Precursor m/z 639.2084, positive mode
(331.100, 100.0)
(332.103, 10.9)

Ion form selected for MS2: [2M+Na]+. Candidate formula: C11H15F3N4O3. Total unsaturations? 5. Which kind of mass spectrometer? Bruker timsTOF Pro 2. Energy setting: 40 eV. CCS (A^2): 243.8.
